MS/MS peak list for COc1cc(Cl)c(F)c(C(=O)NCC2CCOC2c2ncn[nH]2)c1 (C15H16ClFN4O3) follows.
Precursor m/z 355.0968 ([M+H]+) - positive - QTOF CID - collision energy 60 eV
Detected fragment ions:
strong (>30%): 95.030 [C6H4F+] 96.037 [C6H5F+] 122.072 159.001 [C7H5ClFO+] 186.996 [C8H5ClFO2+]
medium (5-30%): 78.034 [C5H4N+] 143.978
CCS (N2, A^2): 181.6
